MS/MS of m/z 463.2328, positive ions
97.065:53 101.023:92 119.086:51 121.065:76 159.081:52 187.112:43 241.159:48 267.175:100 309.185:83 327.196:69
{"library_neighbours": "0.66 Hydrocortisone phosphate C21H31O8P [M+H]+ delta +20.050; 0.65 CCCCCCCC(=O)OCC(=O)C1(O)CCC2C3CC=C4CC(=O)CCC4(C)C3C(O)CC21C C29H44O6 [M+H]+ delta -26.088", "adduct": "[M+H]+", "formula": "C25H34O8", "precursor_ion": "C25H35O8+", "fragments": "327.196 C21H27O3+, 309.185 C21H25O2+, 267.175 C19H23O+, 121.065 C8H9O+, 101.023 C4H5O3+", "smiles": "CC12CCC(=O)C=C1CCC1C2C(O)CC2(C)C1CCC2(O)C(=O)COC(=O)CCC(=O)O", "name": "hydrocortisone hemisuccinate", "instrument": "Orbitrap ID-X", "collision_energy": "NCE 30"}
